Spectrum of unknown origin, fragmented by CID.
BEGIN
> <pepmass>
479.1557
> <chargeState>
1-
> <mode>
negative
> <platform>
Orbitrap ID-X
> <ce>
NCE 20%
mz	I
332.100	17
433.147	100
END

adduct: [M+HCOO]-
formula: C21H21F3N4O3
smiles: Cc1nc2ccc(NCc3cccc(C(F)(F)F)c3)cc2n(CCNC(=O)CO)c1=O
